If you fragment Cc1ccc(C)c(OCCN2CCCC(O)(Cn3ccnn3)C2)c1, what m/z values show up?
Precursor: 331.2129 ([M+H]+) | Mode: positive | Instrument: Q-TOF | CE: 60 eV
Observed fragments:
over 30%: 110.097 [C7H12N+], 94.066 [C6H8N+], 95.074 [C6H9N+], 82.066 [C5H8N+], 124.113 [C8H14N+], 108.082 [C7H10N+], 96.082 [C6H10N+], 105.071 [C8H9+], 122.097 [C8H12N+], 80.051 [C5H6N+], 79.055 [C6H7+]
5 to 30%: 77.040 [C6H5+], 91.055 [C7H7+], 81.071 [C6H9+], 103.055 [C8H7+], 84.082 [C5H10N+], 98.061 [C5H8NO+], 126.092 [C7H12NO+], 98.098 [C6H12N+], 112.077 [C6H10NO+]
CCS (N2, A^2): 179.5
